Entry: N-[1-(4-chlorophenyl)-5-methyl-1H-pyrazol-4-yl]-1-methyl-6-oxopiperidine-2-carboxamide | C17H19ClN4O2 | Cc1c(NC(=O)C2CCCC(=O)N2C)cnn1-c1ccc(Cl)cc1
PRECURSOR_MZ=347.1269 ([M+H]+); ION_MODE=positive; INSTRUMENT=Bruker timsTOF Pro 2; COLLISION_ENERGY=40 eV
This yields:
Minor (≤ 5 %): 152.0267 191.0376 [C10H8ClN2+] 206.0484 [C10H9ClN3+] 208.0641 [C10H11ClN3+]. Moderate (5–30 %): 84.0809 [C5H10N+] 173.0425. Major (> 30 %): 112.0761 [C6H10NO+].
Collision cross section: 187.7
